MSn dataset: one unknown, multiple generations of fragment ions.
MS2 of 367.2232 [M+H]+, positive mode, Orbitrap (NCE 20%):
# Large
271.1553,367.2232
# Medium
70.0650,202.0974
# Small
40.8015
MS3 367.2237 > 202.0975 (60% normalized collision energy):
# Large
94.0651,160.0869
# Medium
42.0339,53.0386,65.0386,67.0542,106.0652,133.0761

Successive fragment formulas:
C20H27N6O+ -(C9H15N3)-> C11H12N3O+
Question: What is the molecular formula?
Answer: C20H26N6O
Question: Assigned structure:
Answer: Cc1nc2ccnn2c(C)c1CCC(=O)N1CCCC1c1c(C)n[nH]c1C
